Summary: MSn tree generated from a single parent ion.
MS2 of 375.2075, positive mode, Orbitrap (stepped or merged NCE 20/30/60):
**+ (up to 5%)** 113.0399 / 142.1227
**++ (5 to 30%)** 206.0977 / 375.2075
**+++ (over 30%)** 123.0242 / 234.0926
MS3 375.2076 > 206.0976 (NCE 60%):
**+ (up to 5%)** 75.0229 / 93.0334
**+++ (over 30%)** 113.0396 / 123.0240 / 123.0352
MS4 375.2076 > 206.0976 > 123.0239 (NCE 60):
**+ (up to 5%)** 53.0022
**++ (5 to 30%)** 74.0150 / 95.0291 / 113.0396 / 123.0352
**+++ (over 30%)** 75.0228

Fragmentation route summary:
C21H28FN2O3+ -(C9H15NO2)-> C12H13FNO+ -(C5H9N)-> C7H4FO+
Precursor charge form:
[M+H]+
Give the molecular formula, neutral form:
C21H27FN2O3
Which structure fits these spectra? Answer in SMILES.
O=C(c1ccc(F)cc1)N1CCCC(C(=O)N2CCOC3CCCCC32)C1
